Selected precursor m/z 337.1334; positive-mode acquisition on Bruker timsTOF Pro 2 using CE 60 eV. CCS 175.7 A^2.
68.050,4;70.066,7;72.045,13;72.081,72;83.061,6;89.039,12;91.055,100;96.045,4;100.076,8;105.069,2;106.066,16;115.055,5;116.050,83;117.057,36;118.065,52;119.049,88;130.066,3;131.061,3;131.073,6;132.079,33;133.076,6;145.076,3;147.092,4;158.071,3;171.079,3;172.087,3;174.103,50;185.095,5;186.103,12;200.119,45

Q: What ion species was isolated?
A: [M+H]+
Q: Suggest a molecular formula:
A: C15H20N4O3S
Q: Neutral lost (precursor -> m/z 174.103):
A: C5H9NO3S
Q: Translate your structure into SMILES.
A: n1(C)c(-c2ccccc2C)nnc1S(=O)(=O)C(C)C(=O)N(C)C
